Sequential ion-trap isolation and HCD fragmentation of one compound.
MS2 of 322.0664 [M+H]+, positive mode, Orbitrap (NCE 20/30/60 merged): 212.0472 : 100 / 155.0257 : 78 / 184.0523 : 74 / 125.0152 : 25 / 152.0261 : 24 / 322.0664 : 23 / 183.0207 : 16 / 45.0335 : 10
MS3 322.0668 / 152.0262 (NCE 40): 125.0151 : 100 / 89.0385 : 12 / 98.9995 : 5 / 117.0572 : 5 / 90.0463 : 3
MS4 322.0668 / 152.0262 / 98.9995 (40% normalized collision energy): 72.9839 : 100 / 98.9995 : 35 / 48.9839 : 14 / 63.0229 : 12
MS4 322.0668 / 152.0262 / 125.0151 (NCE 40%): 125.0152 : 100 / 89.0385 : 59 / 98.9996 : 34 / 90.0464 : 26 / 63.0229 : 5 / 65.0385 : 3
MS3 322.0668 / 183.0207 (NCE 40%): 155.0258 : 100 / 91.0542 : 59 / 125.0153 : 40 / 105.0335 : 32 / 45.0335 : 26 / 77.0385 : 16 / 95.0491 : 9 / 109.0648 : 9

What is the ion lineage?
C16H17ClNO2S+, minus C8H10O2S gives C8H7ClN+, minus C3H3N gives C5H4Cl+
C16H17ClNO2S+, minus C8H10O2S gives C8H7ClN+, minus CHN gives C7H6Cl+
C16H17ClNO2S+, minus C7H9NS gives C9H8ClO2+
Formula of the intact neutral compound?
C16H16ClNO2S
Identify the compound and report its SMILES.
COC(=O)C(c1ccccc1Cl)N1CCc2ccsc2C1
